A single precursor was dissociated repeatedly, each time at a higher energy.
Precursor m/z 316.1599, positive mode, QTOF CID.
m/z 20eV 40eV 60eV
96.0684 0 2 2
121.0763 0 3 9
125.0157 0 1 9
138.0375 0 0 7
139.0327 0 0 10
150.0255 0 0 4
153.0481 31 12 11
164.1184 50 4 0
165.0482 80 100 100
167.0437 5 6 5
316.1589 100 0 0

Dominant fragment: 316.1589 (C16H22N5S+) at low energy, 165.0482 (C8H9N2S+) at high energy.
- Precursor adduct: [M+H]+
- Major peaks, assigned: 165.0482 C8H9N2S+, 164.1184 C9H14N3+, 153.0481 C7H9N2S+, 139.0327 C6H7N2S+
- Best-fit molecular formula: C16H21N5S
- Assigned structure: Cc1cn2c(CNCC3CCc4nccn4C3)c(C)nc2s1
